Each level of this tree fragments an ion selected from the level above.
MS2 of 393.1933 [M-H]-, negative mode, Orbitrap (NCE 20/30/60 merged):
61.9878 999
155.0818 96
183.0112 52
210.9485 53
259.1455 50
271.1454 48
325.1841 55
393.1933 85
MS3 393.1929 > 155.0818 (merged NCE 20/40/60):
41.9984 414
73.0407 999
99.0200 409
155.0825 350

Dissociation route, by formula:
C22H25N4O3- -(C15H14N2O)-> C7H11N2O2-
MolecularFormula: C22H26N4O3
Translate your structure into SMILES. O=C(NCC(=O)NCCc1ccccc1)C1CCCN(C(=O)c2ccncc2)C1
